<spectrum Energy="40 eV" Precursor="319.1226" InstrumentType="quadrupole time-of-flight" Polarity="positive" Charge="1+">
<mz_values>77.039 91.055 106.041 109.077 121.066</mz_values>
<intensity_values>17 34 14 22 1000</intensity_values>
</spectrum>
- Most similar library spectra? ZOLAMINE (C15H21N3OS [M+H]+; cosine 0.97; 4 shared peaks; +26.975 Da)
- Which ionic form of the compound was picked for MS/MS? [M+H]+
- Monoisotopic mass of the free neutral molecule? 318.1150
- Candidate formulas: C15H18N4O2S (+0.9 ppm), C20H15FN2O (-4.8 ppm), C8H23N4O5PS (+8.3 ppm), C12H20Cl2N6 (+8.4 ppm); 59 CHNOPSFCl formulas within 10 ppm
- Proposed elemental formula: C15H18N4O2S
- Give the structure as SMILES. COc1ccc(CN2CCC2C(=O)Nc2nnc(C)s2)cc1
